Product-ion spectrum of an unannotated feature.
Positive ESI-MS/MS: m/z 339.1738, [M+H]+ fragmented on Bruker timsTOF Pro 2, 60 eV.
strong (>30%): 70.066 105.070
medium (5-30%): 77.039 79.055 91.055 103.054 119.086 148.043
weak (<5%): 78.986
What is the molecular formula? C17H26N2O3S. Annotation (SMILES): C(C)(C)(CNC(=O)C1CCCN1S(C)(=O)=O)c1ccc(C)cc1.
